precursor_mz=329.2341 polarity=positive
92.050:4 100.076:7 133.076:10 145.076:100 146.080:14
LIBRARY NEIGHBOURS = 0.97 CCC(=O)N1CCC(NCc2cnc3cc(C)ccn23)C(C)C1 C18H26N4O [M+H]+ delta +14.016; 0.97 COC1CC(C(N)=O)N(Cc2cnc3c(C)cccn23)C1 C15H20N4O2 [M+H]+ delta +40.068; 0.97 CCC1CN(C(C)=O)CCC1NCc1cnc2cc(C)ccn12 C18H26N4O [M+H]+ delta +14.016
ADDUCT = [M+H]+
NEUTRAL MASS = 328.2263
FORMULA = C19H28N4O
SMILES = Cc1ccn2c(CN3CCCC(CN4CCOCC4)C3)cnc2c1
INSTRUMENT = Bruker timsTOF Pro 2
COLLISION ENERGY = 20/40/60 eV combined
CCS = 180.3
